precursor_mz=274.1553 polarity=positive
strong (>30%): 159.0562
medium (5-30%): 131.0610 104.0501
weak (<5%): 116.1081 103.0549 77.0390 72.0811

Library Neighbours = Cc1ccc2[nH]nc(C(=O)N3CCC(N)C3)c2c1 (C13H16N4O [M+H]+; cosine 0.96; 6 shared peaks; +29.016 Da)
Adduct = [M+H]+
Formula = C15H19N3O2
Precursor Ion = C15H20N3O2+
Fragments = 159.0562 C9H7N2O+, 131.0610 C8H7N2+, 116.1081 C6H14NO+
Rdbe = 8
Smiles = C(=O)(c1n[nH]c2c(C)cccc12)N1CCCOC(C)C1
Instrument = Bruker timsTOF Pro 2
Collision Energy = 40 eV
Ccs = 161.5
